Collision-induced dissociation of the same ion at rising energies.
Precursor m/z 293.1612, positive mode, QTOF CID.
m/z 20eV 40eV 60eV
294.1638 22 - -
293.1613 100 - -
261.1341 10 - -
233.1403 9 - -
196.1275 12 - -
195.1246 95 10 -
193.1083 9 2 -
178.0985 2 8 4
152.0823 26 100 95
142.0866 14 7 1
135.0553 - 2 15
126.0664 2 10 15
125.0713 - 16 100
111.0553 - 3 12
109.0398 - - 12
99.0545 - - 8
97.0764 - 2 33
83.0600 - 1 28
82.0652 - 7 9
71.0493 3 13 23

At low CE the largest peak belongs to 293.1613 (C14H21N4O3+); by high CE, 125.0713 (C6H9N2O+) is largest.
Q: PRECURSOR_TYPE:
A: [M+H]+
Q: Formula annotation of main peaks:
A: 261.1341 C13H17N4O2+; 195.1246 C9H15N4O+; 152.0823 C7H10N3O+; 142.0866 C7H12NO2+; 135.0553 C7H7N2O+; 126.0664 C5H8N3O+; 125.0713 C6H9N2O+; 111.0553 C5H7N2O+
Q: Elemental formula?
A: C14H20N4O3
Q: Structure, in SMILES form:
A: COC1CC1C(=O)N1CCN(c2nccn(C)c2=O)CC1
